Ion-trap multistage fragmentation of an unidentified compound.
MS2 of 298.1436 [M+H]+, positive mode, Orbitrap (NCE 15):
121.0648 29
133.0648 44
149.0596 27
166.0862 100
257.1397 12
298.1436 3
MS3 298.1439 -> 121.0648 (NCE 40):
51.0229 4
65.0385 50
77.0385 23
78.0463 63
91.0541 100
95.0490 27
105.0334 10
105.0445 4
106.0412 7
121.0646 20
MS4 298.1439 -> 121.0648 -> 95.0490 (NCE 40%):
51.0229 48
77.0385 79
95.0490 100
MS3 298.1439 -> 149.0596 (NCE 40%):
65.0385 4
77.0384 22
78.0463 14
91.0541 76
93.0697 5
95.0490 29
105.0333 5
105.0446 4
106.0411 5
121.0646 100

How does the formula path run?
C18H20NO3+ -(C10H11NO2)-> C8H9O+ -(C2H2)-> C6H7O+
C18H20NO3+ -(C9H11NO)-> C9H9O2+
1. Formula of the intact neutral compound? C18H19NO3
2. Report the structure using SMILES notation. COc1cccc(CC(=O)NC2c3ccccc3CC2O)c1
